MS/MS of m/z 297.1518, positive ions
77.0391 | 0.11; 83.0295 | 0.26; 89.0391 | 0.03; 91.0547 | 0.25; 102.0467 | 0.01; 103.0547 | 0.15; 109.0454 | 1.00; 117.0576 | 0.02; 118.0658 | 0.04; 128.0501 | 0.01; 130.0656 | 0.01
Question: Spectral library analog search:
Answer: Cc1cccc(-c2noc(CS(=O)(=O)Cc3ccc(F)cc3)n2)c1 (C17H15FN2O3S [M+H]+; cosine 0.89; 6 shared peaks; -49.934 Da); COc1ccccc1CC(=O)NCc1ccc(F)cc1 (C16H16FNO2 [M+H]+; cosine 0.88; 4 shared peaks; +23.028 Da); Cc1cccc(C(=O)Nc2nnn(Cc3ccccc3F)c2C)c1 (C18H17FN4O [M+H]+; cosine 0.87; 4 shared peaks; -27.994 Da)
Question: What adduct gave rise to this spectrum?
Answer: [M+H]+
Question: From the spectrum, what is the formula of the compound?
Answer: C17H17FN4
Question: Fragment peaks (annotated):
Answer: 118.0658 C8H8N+; 109.0454 C7H6F+; 103.0547 C8H7+; 91.0547 C7H7+; 77.0391 C6H5+
Question: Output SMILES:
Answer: Fc1ccc(CNC(Cn2cncn2)c2ccccc2)cc1
Question: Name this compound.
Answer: [(4-fluorophenyl)methyl][1-phenyl-2-(1H-1,2,4-triazol-1-yl)ethyl]amine
Question: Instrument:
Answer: Bruker timsTOF Pro 2
Question: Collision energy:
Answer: 60 eV
Question: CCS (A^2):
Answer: 169.7
